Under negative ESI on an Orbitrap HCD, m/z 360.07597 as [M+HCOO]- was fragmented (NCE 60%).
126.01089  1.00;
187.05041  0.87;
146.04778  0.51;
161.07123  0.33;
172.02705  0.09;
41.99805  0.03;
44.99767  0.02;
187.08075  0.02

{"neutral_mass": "315.0775", "candidate_formulas": "C9H13F4N5OS (+0.2 ppm), C11H11F2N5O4 (-0.5 ppm), C16H14ClN3O2 (+1.0 ppm), C11H19F2NO3S2 (+1.0 ppm); 26 CHNOPSFCl formulas within 5 ppm", "formula": "C16H14ClN3O2", "fragments": "187.05041 C10H7N2O2-, 41.99805 CNO-", "smiles": "CN1C(=O)Cc2cc(NC(=O)Nc3cccc(Cl)c3)ccc21"}
